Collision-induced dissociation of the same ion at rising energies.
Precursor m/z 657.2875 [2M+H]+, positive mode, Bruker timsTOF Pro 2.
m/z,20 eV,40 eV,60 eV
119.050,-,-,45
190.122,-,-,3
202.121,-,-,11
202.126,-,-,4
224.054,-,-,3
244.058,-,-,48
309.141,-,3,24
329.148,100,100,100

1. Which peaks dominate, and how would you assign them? 329.148 C16H20F3N2O2+, 309.141 C16H19F2N2O2+, 244.058 C11H9F3NO2+, 119.050 C8H7O+
2. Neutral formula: C16H19F3N2O2
3. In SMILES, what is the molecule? C(F)(F)(F)CC(=O)NCc1cccc(C(=O)N2CCCCC2)c1
